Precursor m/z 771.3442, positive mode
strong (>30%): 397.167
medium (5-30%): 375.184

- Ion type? [2M+Na]+
- Empirical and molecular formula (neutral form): C19H26N4O2S
- Instrument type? Bruker timsTOF Pro 2
- Energy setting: 20 eV
- Collision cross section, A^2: 276.0
